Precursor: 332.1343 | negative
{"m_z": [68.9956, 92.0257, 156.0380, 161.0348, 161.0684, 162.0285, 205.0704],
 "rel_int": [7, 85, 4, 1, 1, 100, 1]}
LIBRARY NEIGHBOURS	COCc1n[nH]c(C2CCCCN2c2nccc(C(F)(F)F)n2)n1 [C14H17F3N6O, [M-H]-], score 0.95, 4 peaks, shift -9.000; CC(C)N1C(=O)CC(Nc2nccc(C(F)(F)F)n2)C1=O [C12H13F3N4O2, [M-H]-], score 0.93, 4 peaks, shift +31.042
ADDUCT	[M-H]-
FORMULA	C13H18F3N5O2
RDBE	6
SMILES	COC1CNC(C(=O)NCCNc2nccc(C(F)(F)F)n2)C1
INSTRUMENT	Bruker timsTOF Pro 2
COLLISION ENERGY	60 eV
CCS	185.6
